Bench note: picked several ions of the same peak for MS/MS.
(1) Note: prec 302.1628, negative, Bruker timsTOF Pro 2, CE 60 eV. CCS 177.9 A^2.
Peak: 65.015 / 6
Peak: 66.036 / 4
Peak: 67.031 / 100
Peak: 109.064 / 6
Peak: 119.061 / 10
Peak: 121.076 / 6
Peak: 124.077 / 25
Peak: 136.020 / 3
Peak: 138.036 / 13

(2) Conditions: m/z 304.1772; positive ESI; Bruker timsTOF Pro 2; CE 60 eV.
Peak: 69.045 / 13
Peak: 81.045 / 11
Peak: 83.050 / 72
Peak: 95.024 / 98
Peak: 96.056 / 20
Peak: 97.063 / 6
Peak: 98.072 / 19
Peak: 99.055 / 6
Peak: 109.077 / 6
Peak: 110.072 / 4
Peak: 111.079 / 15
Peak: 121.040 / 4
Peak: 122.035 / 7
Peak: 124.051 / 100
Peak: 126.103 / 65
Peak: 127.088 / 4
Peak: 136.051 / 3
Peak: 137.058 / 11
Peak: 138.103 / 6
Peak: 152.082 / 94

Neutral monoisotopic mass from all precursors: 303.1701 from 302.1628 as [M-H]-; 303.1699 from 304.1772 as [M+H]+.
formula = C15H21N5O2
fragments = from the [M+H]+ precursor, 152.082 C7H10N3O+, 126.103 C6H12N3+, 124.051 C5H6N3O+, 95.024 C4H3N2O+, 83.050 C5H7O+
smiles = CCc1cc(NC(=O)c2ccnn2C2CCOCC2)n(C)n1
